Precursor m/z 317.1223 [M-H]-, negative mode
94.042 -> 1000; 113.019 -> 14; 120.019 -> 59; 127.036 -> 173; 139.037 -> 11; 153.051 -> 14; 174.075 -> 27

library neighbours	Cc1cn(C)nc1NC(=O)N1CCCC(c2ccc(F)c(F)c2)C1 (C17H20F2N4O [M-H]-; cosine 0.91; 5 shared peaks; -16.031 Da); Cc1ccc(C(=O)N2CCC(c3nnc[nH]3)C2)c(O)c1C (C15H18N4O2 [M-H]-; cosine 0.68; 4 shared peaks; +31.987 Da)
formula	C16H16F2N4O
fragments	127.036 C7H5F2-; 120.019 C5H2N3O-
smiles	O=C(Nc1ccnnc1)N1CCCC(c2ccc(F)c(F)c2)C1
instrument	Bruker timsTOF Pro 2
collision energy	40 eV
ccs	175.2
